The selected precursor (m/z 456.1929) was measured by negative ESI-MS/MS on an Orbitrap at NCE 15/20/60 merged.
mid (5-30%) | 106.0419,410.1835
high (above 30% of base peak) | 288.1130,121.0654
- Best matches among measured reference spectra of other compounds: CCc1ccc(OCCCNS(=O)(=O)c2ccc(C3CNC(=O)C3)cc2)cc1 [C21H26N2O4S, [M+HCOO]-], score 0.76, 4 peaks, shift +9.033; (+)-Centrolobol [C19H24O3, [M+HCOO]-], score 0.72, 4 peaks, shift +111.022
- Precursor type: [M+HCOO]-
- Formula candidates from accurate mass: C26H25N3O2 (0.0 ppm), C21H28F3N3S (-2.2 ppm), C17H31ClFN3O5 (+2.6 ppm); 49 CHNOPSFCl formulas within 5 ppm
- What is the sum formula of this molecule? C26H25N3O2
- Fragment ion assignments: 288.1130 C18H14N3O-; 121.0654 C8H9O-
- How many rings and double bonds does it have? 16
- Structural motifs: amide; benzene ring; pyridine
- Enter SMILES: CCc1ccc(OCc2ccccc2C(=O)Nc2ccc3nc(C)cc(N)c3c2)cc1
